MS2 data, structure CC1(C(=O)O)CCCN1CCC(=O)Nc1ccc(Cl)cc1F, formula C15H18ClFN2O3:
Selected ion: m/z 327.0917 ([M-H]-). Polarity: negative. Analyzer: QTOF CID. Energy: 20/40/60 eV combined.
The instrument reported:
198.013:111[C9H6ClFNO-] 178.007:79[C9H5ClNO-] 128.072:999[C6H10NO2-]
